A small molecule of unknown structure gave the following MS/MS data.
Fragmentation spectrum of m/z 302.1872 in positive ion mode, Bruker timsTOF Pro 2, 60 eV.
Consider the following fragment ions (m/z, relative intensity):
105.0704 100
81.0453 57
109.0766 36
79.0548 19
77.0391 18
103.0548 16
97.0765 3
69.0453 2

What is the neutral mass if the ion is [M+H]+? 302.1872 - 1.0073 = 301.1799 Da.
With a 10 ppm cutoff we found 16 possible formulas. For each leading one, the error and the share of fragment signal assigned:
C10H23N9S +0.7 ppm, 100%
C17H23N3O2 +3.0 ppm, 100%
C12H21F2N7 -9.1 ppm, 100%
Fragments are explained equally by C17H23N3O2 and C10H23N9S; identified formula C17H23N3O2 (+3.0 ppm, RDBE 8).
Can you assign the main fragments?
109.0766 C6H9N2+, loss of C11H15NO2
105.0704 C8H9+, loss of C9H15N3O2
103.0548 C8H7+, loss of C9H17N3O2
81.0453 C4H5N2+, loss of C13H19NO2
79.0548 C6H7+, loss of C11H17N3O2
77.0391 C6H5+, loss of C11H19N3O2; phenyl
Bond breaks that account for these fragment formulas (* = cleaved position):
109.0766 *Cc1nccn1CC
105.0704 *Cc1cccc(C)c1
103.0548 *Cc1cccc(C)c1
79.0548 *c1cccc(*)c1
Pretty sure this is CCn1ccnc1CN(CCC(=O)O)Cc1cccc(C)c1 - formula checks out as C17H23N3O2.
